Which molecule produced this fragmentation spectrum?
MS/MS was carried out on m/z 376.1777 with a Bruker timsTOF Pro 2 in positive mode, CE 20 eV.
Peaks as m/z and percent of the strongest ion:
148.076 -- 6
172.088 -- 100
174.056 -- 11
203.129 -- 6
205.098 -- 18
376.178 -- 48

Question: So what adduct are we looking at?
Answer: [M+H]+
Question: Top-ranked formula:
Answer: C21H21N5O2
Question: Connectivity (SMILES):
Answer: COc1ccc2cc(C(=O)N(C)C(C)c3ccc(-n4cncn4)cc3)[nH]c2c1
